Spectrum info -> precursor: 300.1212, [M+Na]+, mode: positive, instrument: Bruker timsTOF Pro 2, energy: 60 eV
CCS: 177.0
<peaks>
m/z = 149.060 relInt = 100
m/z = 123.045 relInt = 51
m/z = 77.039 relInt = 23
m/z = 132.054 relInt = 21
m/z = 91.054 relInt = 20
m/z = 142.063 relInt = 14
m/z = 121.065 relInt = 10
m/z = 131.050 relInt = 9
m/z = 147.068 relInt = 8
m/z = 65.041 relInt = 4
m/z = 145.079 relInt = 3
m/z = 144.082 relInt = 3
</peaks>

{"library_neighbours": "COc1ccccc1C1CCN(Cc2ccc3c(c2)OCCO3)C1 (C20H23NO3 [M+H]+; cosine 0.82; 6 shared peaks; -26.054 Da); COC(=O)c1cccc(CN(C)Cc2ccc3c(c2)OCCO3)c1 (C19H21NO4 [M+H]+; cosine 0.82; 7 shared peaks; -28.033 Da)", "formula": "C15H19NO4", "groups": "carboxylic acid; tertiary amine; benzene ring", "smiles": "CN(Cc1ccc2c(c1)OCCO2)CC1(C(=O)O)CC1", "name": "1-({[(2,3-dihydro-1,4-benzodioxin-6-yl)methyl](methyl)amino}methyl)cyclopropane-1-carboxylic acid"}
